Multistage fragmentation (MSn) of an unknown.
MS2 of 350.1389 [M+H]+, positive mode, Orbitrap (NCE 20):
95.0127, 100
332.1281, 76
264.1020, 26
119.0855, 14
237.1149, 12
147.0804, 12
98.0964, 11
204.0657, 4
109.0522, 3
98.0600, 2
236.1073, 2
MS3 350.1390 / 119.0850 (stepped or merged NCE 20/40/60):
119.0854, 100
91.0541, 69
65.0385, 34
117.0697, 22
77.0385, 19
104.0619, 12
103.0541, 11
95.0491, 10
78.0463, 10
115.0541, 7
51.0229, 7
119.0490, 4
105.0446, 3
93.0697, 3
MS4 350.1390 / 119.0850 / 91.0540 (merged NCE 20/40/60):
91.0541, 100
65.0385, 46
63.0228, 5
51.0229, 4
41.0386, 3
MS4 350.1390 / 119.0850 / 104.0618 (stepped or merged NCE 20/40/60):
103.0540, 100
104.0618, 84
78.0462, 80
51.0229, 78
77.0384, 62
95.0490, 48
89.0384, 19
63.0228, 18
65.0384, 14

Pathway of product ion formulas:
C21H20NO4+, minus C12H9NO4 gives C9H11+, minus C2H4 gives C7H7+
C21H20NO4+, minus C12H9NO4 gives C9H11+, minus CH3 gives C8H8+
formula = C21H19NO4
smiles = Cc1ccc(C(=O)C(C)Oc2cccc(NC(=O)c3ccco3)c2)cc1
